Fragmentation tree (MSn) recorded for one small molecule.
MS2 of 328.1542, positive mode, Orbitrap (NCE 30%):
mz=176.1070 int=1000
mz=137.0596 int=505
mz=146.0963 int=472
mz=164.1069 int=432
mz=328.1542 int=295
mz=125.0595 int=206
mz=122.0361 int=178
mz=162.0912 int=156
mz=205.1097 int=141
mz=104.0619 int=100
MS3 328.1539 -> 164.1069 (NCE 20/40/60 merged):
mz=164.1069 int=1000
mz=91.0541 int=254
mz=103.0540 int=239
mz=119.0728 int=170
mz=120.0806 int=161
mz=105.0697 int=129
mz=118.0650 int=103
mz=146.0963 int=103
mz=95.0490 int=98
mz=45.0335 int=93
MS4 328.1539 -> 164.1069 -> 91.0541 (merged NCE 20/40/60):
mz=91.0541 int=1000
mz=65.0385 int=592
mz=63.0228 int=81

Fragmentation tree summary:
C19H22NO4+ -(C9H8O3)-> C10H14NO+ -(C3H7NO)-> C7H7+
Which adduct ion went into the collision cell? [M+H]+. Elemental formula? C19H21NO4. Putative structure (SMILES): COc1ccccc1OCC(=O)N1CCOC(c2ccccc2)C1.
